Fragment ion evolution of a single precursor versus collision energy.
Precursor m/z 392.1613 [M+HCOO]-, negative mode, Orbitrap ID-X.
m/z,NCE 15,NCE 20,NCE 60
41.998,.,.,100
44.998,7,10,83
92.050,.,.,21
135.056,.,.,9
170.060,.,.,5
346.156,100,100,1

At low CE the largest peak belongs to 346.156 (C21H20N3O2-); by high CE, 41.998 (CNO-) is largest.
Fragments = 346.156 C21H20N3O2-, 92.050 C6H6N-, 41.998 CNO-
Formula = C21H21N3O2
Name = 6-methyl-N-{3-[(naphthalen-1-ylcarbonyl)amino]propyl}pyridine-3-carboxamide
Smiles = n1cc(C(=O)NCCCNC(=O)c2cccc3ccccc23)ccc1C
